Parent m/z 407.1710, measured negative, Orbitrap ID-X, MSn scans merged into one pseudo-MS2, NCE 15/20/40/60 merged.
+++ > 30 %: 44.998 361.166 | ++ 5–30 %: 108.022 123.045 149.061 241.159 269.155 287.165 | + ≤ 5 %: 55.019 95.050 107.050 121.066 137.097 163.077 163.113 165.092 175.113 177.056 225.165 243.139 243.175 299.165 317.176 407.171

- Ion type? [M+HCOO]-
- Exact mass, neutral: 362.1729
- Fragment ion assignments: 361.166 C20H25O6-, 287.165 C18H23O3-, 269.155 C18H21O2-, 241.159 C17H21O-, 149.061 C9H9O2-, 123.045 C7H7O2-, 108.022 C6H4O2-, 44.998 CHO2-
- Ion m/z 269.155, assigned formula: C18H21O2-
- What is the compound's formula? C20H26O6
- What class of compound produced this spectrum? Lipids and lipid-like molecules / Prenol lipids
- Key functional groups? lactone; ketone; alcohol
- Structure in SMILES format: C=C1C(=O)C23C(=O)OC4CCC(C)(C)C5C(O)OCC45C2CCC1C3O
- Which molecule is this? Enmein, 13-deoxy-19-hydroxy-, (19R)-
